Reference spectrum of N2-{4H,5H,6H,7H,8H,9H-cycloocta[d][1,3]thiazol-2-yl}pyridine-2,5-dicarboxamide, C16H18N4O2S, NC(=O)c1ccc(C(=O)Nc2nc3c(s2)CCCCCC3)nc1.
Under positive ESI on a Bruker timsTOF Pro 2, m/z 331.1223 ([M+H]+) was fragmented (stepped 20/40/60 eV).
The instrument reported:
strong (>30%): 121.0402 [C6H5N2O+] 331.1230 [C16H19N4O2S+]
medium (5-30%): 78.0340 [C5H4N+] 123.0557 [C6H7N2O+] 149.0351 [C7H5N2O2+] 209.0751 [C10H13N2OS+] 313.1125 [C16H17N4OS+]
weak (<5%): 79.0545 80.0496 [C5H6N+]
